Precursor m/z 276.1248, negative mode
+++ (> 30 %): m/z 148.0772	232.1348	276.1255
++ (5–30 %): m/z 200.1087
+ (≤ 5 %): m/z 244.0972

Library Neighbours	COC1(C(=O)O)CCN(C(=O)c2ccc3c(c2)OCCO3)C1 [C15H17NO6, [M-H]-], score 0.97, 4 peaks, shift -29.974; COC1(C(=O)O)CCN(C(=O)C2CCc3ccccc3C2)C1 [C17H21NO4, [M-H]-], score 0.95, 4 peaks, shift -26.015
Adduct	[M-H]-
Candidate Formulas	C8H19N7O2S (-0.1 ppm), C8H16F5N5 (-1.8 ppm), C15H19NO4 (+2.4 ppm), C13H21F2NOS (+3.2 ppm); 16 CHNOPSFCl formulas within 10 ppm
Formula	C15H19NO4
Fragments	232.1348 C14H18NO2-, 200.1087 C13H14NO-, 148.0772 C9H10NO-
Neutral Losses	CO2 (carbon dioxide) to 232.1348
Smiles	CCc1ccccc1C(=O)N1CCC(OC)(C(=O)O)C1
Name	1-(2-ethylbenzoyl)-3-methoxypyrrolidine-3-carboxylic acid
Instrument	Bruker timsTOF Pro 2
Collision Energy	20/40 eV combined
Ccs	168.3
